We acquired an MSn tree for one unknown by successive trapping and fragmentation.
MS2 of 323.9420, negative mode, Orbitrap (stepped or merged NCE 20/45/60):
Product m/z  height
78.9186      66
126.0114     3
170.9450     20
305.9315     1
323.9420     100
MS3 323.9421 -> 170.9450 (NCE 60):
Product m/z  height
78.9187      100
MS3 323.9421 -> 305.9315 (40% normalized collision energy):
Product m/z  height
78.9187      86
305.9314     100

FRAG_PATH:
C13H8BrClNO2- -(C7H4ClNO)-> C6H4BrO-
C13H8BrClNO2- -(H2O)-> C13H6BrClNO-
1. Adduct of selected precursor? [M-H]-
2. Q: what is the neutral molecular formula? C13H9BrClNO2
3. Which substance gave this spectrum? 5-Bromo-4'-chlorosalicylanilide
4. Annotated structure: O=C(Nc1ccc(Cl)cc1)c1cc(Br)ccc1O
